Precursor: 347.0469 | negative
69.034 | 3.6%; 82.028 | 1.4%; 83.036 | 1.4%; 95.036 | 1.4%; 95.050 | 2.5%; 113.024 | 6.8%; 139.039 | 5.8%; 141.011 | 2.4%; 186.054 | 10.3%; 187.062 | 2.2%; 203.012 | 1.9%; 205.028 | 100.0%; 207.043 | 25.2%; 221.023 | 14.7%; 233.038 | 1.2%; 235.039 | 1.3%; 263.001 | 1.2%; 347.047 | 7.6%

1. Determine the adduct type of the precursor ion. [M-H]-
2. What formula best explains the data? C16H14Cl2N4O
3. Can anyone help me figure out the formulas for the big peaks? 221.023 C9H6ClN4O-, 207.043 C9H8ClN4-, 205.028 C9H6ClN4-
4. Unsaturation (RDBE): 11
5. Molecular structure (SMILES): c1cc(Cl)cc(CNc2ncn[nH]2)c1OCc1ccccc1Cl
6. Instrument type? Orbitrap ID-X
7. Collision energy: 20% (normalized)
